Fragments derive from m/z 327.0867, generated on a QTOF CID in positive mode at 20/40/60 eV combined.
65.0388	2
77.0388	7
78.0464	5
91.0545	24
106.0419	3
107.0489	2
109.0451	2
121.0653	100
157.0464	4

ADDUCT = [M+H]+
FORMULA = C16H16F2O3S
PRECURSOR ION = C16H17F2O3S+
DIAGNOSTIC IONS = 91.0545 = benzyl/tropylium, 77.0388 = phenyl
SMILES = c1c(CS(=O)Cc2cccc(OC)c2)cccc1OC(F)F
